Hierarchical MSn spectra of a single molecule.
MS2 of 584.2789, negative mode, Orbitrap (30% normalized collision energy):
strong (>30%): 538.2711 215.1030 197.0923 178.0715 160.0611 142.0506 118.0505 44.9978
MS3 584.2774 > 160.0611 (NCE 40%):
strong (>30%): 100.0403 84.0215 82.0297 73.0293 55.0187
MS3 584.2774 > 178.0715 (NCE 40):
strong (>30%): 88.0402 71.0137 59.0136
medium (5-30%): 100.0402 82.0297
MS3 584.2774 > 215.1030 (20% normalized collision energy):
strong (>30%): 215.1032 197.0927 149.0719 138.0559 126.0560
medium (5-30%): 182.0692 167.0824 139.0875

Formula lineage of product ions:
C22H42N5O13- -(C16H32N4O9)-> C6H10NO4-
C22H42N5O13- -(C16H30N4O8)-> C6H12NO5-
C22H42N5O13- -(C13H27N3O9)-> C9H15N2O4-
Question: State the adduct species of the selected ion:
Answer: [M+HCOO]-
Question: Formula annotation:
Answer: C21H41N5O11
Question: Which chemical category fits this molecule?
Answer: Organooxygen compounds / Carbohydrates and carbohydrate conjugates
Question: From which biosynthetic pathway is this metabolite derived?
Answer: Carbohydrates; Polyols
Question: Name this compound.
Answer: apramycin
Question: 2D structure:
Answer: CNC1C(OC2OC(CO)C(N)C(O)C2O)OC2CC(N)C(OC3C(N)CC(N)C(O)C3O)OC2C1O
